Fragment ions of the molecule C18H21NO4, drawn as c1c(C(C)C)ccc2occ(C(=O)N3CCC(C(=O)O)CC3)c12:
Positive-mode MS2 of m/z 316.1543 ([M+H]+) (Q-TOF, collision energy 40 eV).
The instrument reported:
144.058,8
145.029,25
172.053,2
187.076,100
CCS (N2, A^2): 179.2
